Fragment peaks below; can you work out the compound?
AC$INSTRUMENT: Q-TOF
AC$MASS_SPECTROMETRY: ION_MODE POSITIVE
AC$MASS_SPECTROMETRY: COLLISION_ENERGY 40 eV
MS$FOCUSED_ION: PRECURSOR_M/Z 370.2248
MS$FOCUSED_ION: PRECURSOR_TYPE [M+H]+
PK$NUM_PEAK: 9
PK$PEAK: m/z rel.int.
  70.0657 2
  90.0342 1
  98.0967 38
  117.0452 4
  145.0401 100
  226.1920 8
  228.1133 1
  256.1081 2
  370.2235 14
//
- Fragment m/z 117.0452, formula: C7H5N2+
- So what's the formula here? C20H27N5O2
- Double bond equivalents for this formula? 10
- SMILES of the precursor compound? CN1CCCC1CNC(=O)C1CCCN(C(=O)c2ccc3[nH]ncc3c2)C1
